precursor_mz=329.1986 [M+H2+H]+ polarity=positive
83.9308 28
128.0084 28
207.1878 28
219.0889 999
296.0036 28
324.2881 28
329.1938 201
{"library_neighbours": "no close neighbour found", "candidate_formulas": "C9H24FN8O2P (+3.9 ppm), C18H22N4O2 (+4.3 ppm), C15H26N4O2S (-6.1 ppm); 31 CHNOPSFCl formulas within 10 ppm", "formula": "C18H22N4O2", "precursor_ion": "C18H25N4O2+", "rdbe": "10", "smiles": "CN(CC(N)=O)C(=O)c1nc(-c2ccccc2)n2c1CCCCC2", "name": "2-(N-methyl-1-{3-phenyl-5H,6H,7H,8H,9H-imidazo[1,5-a]azepin-1-yl}formamido)acetamide", "instrument": "Bruker timsTOF Pro 2", "collision_energy": "20 eV"}
